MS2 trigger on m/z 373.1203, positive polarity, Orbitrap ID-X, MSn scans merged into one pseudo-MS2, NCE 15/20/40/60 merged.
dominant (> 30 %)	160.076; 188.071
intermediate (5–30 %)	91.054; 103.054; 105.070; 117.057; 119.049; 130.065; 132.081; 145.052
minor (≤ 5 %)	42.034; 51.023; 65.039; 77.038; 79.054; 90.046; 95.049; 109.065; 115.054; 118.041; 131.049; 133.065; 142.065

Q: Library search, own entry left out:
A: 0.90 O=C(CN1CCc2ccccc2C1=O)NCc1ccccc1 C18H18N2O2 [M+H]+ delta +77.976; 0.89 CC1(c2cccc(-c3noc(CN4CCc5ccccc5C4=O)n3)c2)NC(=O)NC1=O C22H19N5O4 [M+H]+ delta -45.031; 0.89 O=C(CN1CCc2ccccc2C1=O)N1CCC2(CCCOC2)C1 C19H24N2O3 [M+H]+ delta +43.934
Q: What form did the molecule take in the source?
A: [M+H]+
Q: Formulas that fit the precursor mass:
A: C19H20N2O4S (-3.6 ppm), C10H22FN6O4PS (-3.9 ppm), C11H21FN4O7S (+4.1 ppm), C11H22ClFN6O3S (-4.4 ppm); 63 CHNOPSFCl formulas within 5 ppm
Q: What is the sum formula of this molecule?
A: C19H20N2O4S
Q: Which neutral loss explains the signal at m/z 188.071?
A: C8H11NO2S
Q: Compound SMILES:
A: Cc1ccccc1CS(=O)(=O)NC(=O)CN1CCc2ccccc2C1=O
